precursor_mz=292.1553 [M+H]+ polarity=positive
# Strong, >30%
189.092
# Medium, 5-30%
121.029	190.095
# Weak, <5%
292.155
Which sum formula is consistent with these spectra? C16H21NO4. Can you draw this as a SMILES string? CCC(NC(=O)c1cccc(OC2CCCC2)c1)C(=O)O. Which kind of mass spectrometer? Bruker timsTOF Pro 2. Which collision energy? 20 eV. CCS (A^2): 175.9.
